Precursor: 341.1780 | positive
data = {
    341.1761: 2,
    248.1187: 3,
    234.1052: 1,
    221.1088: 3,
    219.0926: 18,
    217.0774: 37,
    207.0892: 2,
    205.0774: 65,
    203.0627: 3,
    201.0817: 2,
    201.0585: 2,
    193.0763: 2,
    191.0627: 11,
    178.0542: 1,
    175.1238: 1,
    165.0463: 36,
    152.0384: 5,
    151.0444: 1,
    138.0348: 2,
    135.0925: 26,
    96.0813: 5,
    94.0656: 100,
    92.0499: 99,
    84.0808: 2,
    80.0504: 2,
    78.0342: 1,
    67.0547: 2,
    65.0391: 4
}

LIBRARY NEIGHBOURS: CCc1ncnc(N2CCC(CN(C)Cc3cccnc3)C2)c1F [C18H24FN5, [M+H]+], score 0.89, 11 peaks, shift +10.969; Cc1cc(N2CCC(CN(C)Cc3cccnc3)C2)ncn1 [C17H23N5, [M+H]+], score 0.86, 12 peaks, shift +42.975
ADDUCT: [M+H]+
FORMULA: C19H21FN4O
PRECURSOR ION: C19H22FN4O+
FRAGMENTS: 219.0926 C12H12FN2O+, 217.0774 C12H10FN2O+, 205.0774 C11H10FN2O+, 191.0627 C10H8FN2O+, 165.0463 C8H6FN2O+, 152.0384 C7H5FN2O+, 94.0656 C6H8N+, 92.0499 C6H6N+
SMILES: CN(Cc1cccnc1)CC1CCN(c2nc3cc(F)ccc3o2)C1
NAME: {[1-(5-fluoro-1,3-benzoxazol-2-yl)pyrrolidin-3-yl]methyl}(methyl)[(pyridin-3-yl)methyl]amine
INSTRUMENT: Bruker timsTOF Pro 2
COLLISION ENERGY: 40 eV
CCS: 173.7
